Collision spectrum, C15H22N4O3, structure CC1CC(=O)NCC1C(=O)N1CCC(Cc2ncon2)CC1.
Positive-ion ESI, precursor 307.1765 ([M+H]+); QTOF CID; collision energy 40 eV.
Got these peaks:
[168.114,100] C8H14N3O+
[69.034,15] C4H5O+
[112.076,11] C6H10NO+
[250.156,11] C13H20N3O2+
[82.066,10] C5H8N+
[83.050,10] C5H7O+
[140.119,9] C7H14N3+
[123.092,8] C7H11N2+
[194.093,7] C9H12N3O2+
[236.141,6] C12H18N3O2+
[151.087,4] C8H11N2O+
[180.113,4] C9H14N3O+
[96.082,3] C6H10N+
[222.125,3] C11H16N3O2+
[109.076,2] C6H9N2+
